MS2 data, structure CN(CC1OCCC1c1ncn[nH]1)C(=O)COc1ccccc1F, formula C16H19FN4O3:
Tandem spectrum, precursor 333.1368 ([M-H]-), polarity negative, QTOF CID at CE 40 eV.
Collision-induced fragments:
over 30%: 111.025,181.109
5 to 30%: 108.057,120.057,135.068,151.099
up to 5%: 91.019,107.049,121.066,149.084,163.099
Collision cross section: 187.3
